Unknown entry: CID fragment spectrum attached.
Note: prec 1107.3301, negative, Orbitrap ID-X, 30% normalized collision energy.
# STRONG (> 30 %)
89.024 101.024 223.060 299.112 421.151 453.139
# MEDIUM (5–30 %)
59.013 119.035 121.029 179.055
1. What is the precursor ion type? [M+Cl]-
2. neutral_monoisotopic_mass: 1072.3635
3. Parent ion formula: C48H64ClO27-
4. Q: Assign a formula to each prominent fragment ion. 299.112 C14H19O7-; 179.055 C6H11O6-; 119.035 C4H7O4-; 101.024 C4H5O3-; 89.024 C3H5O3-
5. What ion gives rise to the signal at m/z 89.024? C3H5O3-
6. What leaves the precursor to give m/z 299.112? C34H45ClO20
7. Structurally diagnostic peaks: 59.013 = acetate or sugar cross-ring ion
8. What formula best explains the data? C48H64O27
9. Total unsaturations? 17
10. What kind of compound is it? Lipids and lipid-like molecules / Saccharolipids
11. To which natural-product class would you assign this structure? Terpenoids; Monoterpenoids; Secoiridoid monoterpenoids
12. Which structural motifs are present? ester, alcohol, methoxy, glycoside, benzene ring
13. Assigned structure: CC=C1C(OC2OC(CO)C(O)C(O)C2O)OC=C(C(=O)OC)C1CC(=O)OCC1OC(OCCc2ccc(OC(=O)CC3C(C(=O)OC)=COC(OC4OC(CO)C(O)C(O)C4O)C3=CC)cc2)C(O)C(O)C1O
14. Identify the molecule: GI-3
15. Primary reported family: Oleaceae
